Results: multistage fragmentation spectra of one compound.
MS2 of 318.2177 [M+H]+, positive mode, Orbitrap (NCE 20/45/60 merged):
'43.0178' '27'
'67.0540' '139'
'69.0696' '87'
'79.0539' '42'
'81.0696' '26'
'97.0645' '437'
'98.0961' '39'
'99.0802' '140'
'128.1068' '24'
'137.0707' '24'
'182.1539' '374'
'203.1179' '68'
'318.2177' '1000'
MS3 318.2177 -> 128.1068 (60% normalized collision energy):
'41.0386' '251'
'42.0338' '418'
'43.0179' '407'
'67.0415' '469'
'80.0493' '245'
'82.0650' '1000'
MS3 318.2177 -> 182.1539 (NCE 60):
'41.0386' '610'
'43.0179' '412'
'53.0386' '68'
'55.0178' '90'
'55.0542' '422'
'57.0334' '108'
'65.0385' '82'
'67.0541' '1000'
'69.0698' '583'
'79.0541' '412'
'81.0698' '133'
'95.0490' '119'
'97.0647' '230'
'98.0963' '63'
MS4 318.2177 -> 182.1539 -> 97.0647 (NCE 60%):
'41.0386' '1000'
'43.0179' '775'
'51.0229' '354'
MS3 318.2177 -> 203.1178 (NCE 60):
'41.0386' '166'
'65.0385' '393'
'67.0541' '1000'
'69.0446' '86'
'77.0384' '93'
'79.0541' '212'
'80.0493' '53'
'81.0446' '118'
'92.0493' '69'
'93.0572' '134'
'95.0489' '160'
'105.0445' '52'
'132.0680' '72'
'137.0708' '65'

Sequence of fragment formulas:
C18H28N3O2+ -(C11H14N2O)-> C7H14NO+
C18H28N3O2+ -(C7H8N2O)-> C11H20NO+ -(C5H11N)-> C6H9O+
C18H28N3O2+ -(C6H13NO)-> C12H15N2O+
- Write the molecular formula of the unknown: C18H27N3O2
- Canonical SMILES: O=c1ccc(C2CC2)nn1C1CCN(CC2CCOCC2)CC1
